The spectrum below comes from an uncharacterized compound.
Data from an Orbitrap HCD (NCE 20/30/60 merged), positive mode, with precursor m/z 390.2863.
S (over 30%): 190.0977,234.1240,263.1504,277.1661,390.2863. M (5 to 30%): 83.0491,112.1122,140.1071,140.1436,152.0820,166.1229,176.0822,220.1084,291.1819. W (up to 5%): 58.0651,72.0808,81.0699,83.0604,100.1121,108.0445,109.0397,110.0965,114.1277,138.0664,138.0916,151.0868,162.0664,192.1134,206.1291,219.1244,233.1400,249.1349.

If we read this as [M+H]+, the neutral should be 390.2863 - 1.0073 = 389.2790 Da.
Only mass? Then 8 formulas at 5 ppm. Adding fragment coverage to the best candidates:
C21H35N5O2 -0.1 ppm, 100%
C21H43NOS2 +1.1 ppm, 52%
C16H36ClN9 +2.1 ppm, 38%
C18H36FN5O3 -3.1 ppm, 18%
C19H40N3O3P -4.4 ppm, 18%
Result: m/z 190.0977 explained (C10H12N3O+, C21H35N5O2); not explained (C21H43NOS2).
Most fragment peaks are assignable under C21H35N5O2, so it is kept (-0.1 ppm, RDBE 7).
Fragment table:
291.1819 C15H23N4O2+, loss of C6H13N
277.1661 C14H21N4O2+, loss of C7H15N
263.1504 C13H19N4O2+, loss of C8H17N
234.1240 C12H16N3O2+, loss of C9H20N2
190.0977 C10H12N3O+, loss of C11H24N2O
166.1229 C10H16NO+, loss of C11H20N4O
112.1122 C7H14N+, loss of C14H22N4O2
Likely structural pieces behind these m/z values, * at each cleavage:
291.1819 *CCCNC(=O)CC1CCN(c2ccnc(OC)n2)CC1
277.1661 *CCNC(=O)CC1CCN(c2ccnc(OC)n2)CC1
263.1504 *CNC(=O)CC1CCN(c2ccnc(OC)n2)CC1
234.1240 *C(=O)CC1CCN(c2ccnc(OC)n2)CC1
The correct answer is 2-[1-(2-METHOXYPYRIMIDIN-4-YL)PIPERIDIN-4-YL]-N-[3-(4-METHYLPIPERIDIN-1-YL)PROPYL]ACETAMIDE, C21H35N5O2, SMILES C(CCN1CCC(C)CC1)NC(=O)CC1CCN(c2ccnc(OC)n2)CC1.
